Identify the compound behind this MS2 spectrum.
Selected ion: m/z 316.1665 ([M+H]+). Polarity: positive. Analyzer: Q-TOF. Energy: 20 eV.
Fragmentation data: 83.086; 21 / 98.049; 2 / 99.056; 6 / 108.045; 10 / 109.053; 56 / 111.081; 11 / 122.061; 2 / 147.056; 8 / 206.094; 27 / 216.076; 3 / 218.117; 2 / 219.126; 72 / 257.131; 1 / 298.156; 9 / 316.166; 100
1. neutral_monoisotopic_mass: 315.1583
2. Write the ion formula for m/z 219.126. C13H17NO2+
3. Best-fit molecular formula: C17H21N3O3
4. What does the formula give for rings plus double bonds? 9
5. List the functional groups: amide, benzene ring
6. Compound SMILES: Cc1nnc(COc2ccc(NC(=O)C3CCCCC3)cc2)o1
